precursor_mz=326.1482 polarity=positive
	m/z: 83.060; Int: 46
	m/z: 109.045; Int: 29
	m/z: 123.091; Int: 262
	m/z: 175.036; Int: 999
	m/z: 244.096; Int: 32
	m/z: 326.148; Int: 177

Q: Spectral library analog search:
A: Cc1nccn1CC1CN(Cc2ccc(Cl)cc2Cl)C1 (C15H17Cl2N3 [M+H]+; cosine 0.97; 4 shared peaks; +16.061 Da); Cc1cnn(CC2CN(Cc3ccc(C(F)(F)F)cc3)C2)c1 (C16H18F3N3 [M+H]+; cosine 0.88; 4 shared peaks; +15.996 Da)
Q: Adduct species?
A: [M+H]+
Q: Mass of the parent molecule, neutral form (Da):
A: 325.1402
Q: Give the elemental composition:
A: C16H18F3N3O
Q: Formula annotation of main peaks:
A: 175.036 C8H6F3O+; 123.091 C7H11N2+; 83.060 C4H7N2+
Q: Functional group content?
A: tertiary amine, benzene ring, imidazole, trifluoromethyl
Q: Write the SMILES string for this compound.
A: Cc1nccn1CC1CN(Cc2ccc(OC(F)(F)F)cc2)C1
Q: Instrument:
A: Orbitrap ID-X
Q: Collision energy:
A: NCE 45%
